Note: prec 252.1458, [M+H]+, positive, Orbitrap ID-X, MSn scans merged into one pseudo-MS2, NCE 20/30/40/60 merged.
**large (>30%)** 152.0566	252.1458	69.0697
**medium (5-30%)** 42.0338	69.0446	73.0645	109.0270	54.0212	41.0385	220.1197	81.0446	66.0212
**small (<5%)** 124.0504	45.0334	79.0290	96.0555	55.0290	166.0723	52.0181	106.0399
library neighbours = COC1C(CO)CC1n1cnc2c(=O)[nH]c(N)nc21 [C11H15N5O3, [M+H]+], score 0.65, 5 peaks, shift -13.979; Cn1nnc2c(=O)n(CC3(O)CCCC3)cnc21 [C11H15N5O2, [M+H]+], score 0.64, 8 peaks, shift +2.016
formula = C11H17N5O2
fragments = 220.1197 C10H14N5O+; 152.0566 C5H6N5O+; 73.0645 C4H9O+; 69.0697 C5H9+; 41.0385 C3H5+
rdbe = 6
smiles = COC(C)(C)CCn1cnc2c(nnn2C)c1=O
